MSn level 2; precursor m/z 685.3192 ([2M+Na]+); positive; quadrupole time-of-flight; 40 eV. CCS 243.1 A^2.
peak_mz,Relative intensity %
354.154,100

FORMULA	C16H21N5O3
